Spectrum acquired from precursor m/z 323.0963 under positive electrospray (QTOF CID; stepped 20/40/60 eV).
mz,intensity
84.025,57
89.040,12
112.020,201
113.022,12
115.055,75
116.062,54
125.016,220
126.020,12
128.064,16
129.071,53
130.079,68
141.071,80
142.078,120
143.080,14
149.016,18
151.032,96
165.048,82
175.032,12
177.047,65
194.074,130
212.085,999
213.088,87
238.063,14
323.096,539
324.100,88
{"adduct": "[M+H]+", "neutral_mass": "322.0884", "candidate_formulas": "C13H17ClF2N2O3 (-1.7 ppm), C16H16ClFN2O2 (+1.8 ppm), C11H21F3O3S2 (+1.9 ppm), C13H22O5S2 (-5.7 ppm), C11H14ClF3N6 (-9.4 ppm); 70 CHNOPSFCl formulas within 10 ppm", "formula": "C16H16ClFN2O2", "fragments": "116.062 C9H8+, 112.020 C5H3FNO+, 84.025 C4H3FN+", "groups": "amide, alcohol, benzene ring, pyrrolidine, aryl fluoride, aryl chloride", "smiles": "O=C(c1cc(F)c[nH]1)N1CC(CO)C(c2ccc(Cl)cc2)C1"}
